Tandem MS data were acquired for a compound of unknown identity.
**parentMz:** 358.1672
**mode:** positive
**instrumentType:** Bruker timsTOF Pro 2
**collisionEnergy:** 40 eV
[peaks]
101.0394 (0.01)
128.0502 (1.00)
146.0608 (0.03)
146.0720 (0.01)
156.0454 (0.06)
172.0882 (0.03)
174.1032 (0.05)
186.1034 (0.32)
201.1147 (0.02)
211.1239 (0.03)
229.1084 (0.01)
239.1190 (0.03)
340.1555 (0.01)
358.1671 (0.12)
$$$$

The [M+H]+ assignment implies a neutral mass of 358.1672 - 1.0073 = 357.1599 Da.
10 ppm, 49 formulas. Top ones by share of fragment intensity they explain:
C18H20FN5O2 -0.5 ppm, 100%
C13H21ClFN9 +1.9 ppm, 99%
C19H24N3O2P -1.9 ppm, 100%
C21H19N5O +2.7 ppm, 100%
C16H19F4N5 +6.3 ppm, 99%
Tie-break: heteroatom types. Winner C21H19N5O (+2.7 ppm, RDBE 15); runner-up C18H20FN5O2 needs more element kinds.
Key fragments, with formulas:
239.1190 C15H15N2O+, loss of C6H5N3
186.1034 C11H12N3+, loss of C10H8N2O
174.1032 C10H12N3+, loss of C11H8N2O
156.0454 C10H6NO+, loss of C11H14N4
128.0502 C9H6N+, loss of C12H14N4O
Assign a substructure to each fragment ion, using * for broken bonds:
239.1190 *C1CCCN(C(=O)c2ccc3ccccc3n2)C1
186.1034 *CCCC(C*)c1nnc2ccccn12
156.0454 *C(=O)c1ccc2ccccc2n1
128.0502 *c1ccc2ccccc2n1
Best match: O=C(c1ccc2ccccc2n1)N1CCCC(c2nnc3ccccn23)C1 [C21H19N5O]
